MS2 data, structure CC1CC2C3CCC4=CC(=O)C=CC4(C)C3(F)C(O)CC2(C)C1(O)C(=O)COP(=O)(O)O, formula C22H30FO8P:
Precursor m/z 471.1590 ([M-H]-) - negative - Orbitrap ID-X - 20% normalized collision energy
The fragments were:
78.9584/26 (O3P-),96.9689/9 (H2O4P-),138.9794/2,471.1574/100 (C22H29FO8P-)
